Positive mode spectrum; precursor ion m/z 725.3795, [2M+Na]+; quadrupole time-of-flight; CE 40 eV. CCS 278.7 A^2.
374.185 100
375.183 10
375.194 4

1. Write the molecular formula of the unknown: C21H25N3O2
2. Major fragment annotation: 374.185 C21H25N3NaO2+
